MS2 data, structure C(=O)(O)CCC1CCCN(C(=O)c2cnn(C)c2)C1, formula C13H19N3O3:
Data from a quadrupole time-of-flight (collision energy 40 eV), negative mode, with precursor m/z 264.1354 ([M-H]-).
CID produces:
abundant (30-100%)	149.0715 [C8H9N2O-],191.1188 [C11H15N2O-],193.1346
less abundant (5-30%)	81.0450 [C4H5N2-],111.0569 [C5H7N2O-],123.0558 [C6H7N2O-],156.1006,177.1038 [C10H13N2O-],204.1146 [C11H14N3O-]
low abundance (0-5%)	65.9983,82.0296 [C4H4NO-],124.0517 [C5H6N3O-],163.0884 [C9H11N2O-],220.1450 [C12H18N3O-]
